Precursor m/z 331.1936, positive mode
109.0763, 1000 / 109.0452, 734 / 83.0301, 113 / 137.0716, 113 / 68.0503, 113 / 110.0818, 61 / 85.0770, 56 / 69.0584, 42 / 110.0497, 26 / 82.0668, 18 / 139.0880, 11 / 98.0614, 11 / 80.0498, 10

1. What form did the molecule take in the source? [M+H]+
2. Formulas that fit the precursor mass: C18H23FN4O (+2.2 ppm), C12H25F3N4O3 (-4.7 ppm), C12H28ClFN4O3 (+8.9 ppm); 29 CHNOPSFCl formulas within 10 ppm
3. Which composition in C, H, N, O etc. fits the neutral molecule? C18H23FN4O
4. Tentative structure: Cc1n[nH]c(C)c1CC(=O)N1CCN(Cc2cccc(F)c2)CC1
5. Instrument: Bruker timsTOF Pro 2
6. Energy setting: 60 eV
7. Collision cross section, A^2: 192.3
